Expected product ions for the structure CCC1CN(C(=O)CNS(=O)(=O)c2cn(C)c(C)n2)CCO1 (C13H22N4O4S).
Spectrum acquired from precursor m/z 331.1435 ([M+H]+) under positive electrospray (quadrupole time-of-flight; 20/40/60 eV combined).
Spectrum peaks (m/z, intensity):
<x>95.0614 97.0769 101.0177 143.0282 159.0231 188.0496 216.0439 331.1441</x>
<int>50 228 61 117 255 149 56 1000</int>
<assignment>"C5H7N2+" "C5H9N2+" "C3H5N2S+" "C5H7N2OS+" "" "C6H10N3O2S+" "C7H10N3O3S+" "C13H23N4O4S+"</assignment>
Collision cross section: 179.6
